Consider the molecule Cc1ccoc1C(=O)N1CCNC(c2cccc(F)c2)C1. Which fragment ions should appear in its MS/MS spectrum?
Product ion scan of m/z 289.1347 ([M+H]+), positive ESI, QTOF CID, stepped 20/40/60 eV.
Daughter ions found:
moz = { 109.0287, 152.0710, 289.1350, 272.1084, 81.0336 };
ab = { 1000, 877, 103, 71, 30 };
